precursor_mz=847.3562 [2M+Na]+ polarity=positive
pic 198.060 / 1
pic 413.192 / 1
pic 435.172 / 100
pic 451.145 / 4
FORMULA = C23H28N2O3S
SMILES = C1(CNC(=O)NC2CCCC(c3ccccc3)CC2)CS(=O)(=O)c2ccccc21
INSTRUMENT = Bruker timsTOF Pro 2
COLLISION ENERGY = 40 eV
CCS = 287.3
